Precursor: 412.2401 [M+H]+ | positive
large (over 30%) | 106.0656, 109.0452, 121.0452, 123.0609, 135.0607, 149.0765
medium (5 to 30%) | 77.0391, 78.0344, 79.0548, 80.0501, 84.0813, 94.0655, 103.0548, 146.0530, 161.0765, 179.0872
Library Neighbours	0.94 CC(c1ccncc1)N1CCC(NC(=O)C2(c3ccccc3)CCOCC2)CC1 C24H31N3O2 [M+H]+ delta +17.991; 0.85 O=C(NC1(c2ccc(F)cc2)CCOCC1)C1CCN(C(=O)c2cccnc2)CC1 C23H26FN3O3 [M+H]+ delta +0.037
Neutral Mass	411.2322
Candidate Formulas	C24H30FN3O2 (+1.5 ppm), C23H35ClFNO2 (-2.9 ppm), C21H34FN3O2S (-6.7 ppm); 57 CHNOPSFCl formulas within 10 ppm
Formula	C24H30FN3O2
Precursor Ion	C24H31FN3O2+
Diagnostic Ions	109.0452 = fluorobenzyl; 77.0391 = phenyl
Smiles	C1CC(NC(=O)C2(c3ccc(F)cc3)CCOCC2)CCN1C(C)c1ccncc1
Instrument	Bruker timsTOF Pro 2
Collision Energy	60 eV
Ccs	200.5
